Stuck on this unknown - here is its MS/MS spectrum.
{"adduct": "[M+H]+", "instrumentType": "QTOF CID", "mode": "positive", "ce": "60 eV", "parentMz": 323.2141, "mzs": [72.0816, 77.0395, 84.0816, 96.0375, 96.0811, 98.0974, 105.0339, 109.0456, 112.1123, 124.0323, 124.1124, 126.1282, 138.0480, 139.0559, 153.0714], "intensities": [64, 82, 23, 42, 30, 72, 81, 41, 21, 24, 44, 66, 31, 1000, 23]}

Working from [M+H]+: M = 323.2141 - 1.0073 = 322.2068 Da.
The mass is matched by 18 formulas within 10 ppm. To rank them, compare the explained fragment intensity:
C18H27FN2O2 +3.6 ppm, 100%
C13H28ClFN6 +6.3 ppm, 89%
C21H26N2O +7.2 ppm, 33%
C11H24F2N8O +8.4 ppm, 30%
Given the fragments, C18H27FN2O2 is the most plausible formula (+3.6 ppm; RDBE 6).
Observed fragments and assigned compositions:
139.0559 C8H8FO+, loss of C10H20N2O
126.1282 C8H16N+, loss of C10H12FNO2
124.1124 C8H14N+, loss of C10H14FNO2
105.0339 C7H5O+, loss of C11H23FN2O
98.0974 C6H12N+, loss of C12H16FNO2
96.0375 C6H5F+, loss of C12H23N2O2
72.0816 C4H10N+, loss of C14H18FNO2
Interpreted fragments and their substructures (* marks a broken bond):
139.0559 *Cc1ccc(OC)c(F)c1
126.1282 *CC1CCCN(CC)C1
124.1124 *CC1CCCN(CC)C1
105.0339 *c1ccc(OC)c(*)c1
It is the C18H27FN2O2 compound drawn as CCN1CCCC(CNC(=O)CCc2ccc(OC)c(F)c2)C1.
